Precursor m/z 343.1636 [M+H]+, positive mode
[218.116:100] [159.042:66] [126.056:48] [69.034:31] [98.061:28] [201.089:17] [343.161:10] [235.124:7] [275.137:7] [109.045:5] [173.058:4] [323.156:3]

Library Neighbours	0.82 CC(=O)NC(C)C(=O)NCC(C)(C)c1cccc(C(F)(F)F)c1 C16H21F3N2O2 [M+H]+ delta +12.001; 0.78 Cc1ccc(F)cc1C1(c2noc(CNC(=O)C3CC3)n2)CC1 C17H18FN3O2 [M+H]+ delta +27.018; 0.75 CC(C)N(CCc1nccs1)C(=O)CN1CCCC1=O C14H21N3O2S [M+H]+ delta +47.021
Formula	C17H21F3N2O2
Smiles	CC(C)(CNC(=O)CNC(=O)C1CC1)c1cccc(C(F)(F)F)c1
Instrument	Bruker timsTOF Pro 2
Collision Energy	20/40/60 eV combined
Ccs	174.7
